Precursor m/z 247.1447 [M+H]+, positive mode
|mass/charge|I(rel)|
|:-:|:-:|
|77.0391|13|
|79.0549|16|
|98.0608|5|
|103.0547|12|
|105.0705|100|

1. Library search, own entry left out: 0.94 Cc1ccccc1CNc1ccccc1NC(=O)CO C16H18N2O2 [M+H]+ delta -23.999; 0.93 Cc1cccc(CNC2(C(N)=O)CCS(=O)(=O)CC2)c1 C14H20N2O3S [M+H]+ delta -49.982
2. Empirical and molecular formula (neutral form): C14H18N2O2
3. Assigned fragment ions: 105.0705 C8H9+, 103.0547 C8H7+, 98.0608 C5H8NO+, 79.0549 C6H7+, 77.0391 C6H5+
4. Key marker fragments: 77.0391 = phenyl
5. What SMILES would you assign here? Cc1cccc(CN2C(=O)NC(C)C(C)C2=O)c1
6. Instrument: Bruker timsTOF Pro 2
7. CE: 40 eV
